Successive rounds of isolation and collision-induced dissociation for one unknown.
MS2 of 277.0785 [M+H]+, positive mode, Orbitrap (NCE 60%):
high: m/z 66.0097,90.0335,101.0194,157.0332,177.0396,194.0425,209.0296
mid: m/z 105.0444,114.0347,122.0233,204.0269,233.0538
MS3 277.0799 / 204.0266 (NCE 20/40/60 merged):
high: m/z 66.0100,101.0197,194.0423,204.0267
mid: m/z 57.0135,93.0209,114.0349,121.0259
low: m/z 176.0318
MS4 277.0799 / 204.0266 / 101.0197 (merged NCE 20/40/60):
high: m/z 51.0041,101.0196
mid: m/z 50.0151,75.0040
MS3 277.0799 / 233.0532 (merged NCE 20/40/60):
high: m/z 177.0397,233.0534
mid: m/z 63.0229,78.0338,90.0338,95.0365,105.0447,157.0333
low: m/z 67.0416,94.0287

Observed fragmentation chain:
C11H12F3N2O3+, minus C3H7NO gives C8H5F3NO2+
C11H12F3N2O3+, minus C2H4O gives C9H8F3N2O2+
formula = C11H11F3N2O3
smiles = O=C(c1ccnc(OCC(F)(F)F)c1)N1CC(O)C1
